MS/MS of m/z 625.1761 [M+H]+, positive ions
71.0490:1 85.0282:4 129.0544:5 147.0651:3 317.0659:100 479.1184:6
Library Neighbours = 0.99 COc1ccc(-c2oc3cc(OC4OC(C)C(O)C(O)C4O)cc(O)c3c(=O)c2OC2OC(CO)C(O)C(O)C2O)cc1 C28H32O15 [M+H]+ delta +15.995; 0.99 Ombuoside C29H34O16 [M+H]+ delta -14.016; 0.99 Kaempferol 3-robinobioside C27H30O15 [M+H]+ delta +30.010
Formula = C28H32O16
Fragments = 479.1184 C22H23O12+, 317.0659 C16H13O7+, 129.0544 C6H9O3+, 85.0282 C4H5O2+
Rdbe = 13
Smiles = COc1cc(-c2oc3cc(O)cc(O)c3c(=O)c2OC2OC(COC3OC(C)C(O)C(O)C3O)C(O)C(O)C2O)ccc1O
Reported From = Calendula officinalis, Ginkgo biloba and 45 more
Instrument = Orbitrap ID-X
Collision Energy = NCE 15%
